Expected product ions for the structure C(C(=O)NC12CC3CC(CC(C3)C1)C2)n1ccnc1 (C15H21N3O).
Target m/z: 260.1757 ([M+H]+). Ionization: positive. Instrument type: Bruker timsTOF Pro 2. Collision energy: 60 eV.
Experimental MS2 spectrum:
tall [>30%]: 77.039; 79.055 [C6H7+]; 93.071 [C7H9+]; 107.086 [C8H11+]; 135.117 [C10H15+]. medium [5-30%]: 69.045 [C3H5N2+]; 81.071 [C6H9+]; 91.055; 105.070; 126.067 [C5H8N3O+].
Ion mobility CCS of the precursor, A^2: 170.4
